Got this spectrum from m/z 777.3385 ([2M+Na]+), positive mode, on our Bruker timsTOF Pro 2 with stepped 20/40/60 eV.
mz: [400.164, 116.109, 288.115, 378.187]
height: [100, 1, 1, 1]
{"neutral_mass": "377.1739", "formula": "C22H23N3O3", "rdbe": "13", "groups": "amide; benzene ring", "smiles": "CCN(CC)C(=O)c1ccc(CNC(=O)c2ccc(-c3cnco3)cc2)cc1", "name": "N-{[4-(diethylcarbamoyl)phenyl]methyl}-4-(1,3-oxazol-5-yl)benzamide"}
